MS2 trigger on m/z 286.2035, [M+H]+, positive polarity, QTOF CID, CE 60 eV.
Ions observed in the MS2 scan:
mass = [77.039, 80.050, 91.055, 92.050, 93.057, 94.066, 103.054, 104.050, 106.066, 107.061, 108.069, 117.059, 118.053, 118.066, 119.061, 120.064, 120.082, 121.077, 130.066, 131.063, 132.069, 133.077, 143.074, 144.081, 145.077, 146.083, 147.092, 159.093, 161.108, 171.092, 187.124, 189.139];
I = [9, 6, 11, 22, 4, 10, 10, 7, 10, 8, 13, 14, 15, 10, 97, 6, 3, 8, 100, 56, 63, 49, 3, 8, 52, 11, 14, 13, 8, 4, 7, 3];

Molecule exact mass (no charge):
285.1953
Annotate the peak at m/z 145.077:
C9H9N2+
Which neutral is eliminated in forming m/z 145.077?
C7H15N3
State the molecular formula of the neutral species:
C16H23N5
Substructures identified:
aniline nitrogen; benzene ring
Any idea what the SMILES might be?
c1ccc(NCc2cnnn2C)c(N2CCCCCC2)c1
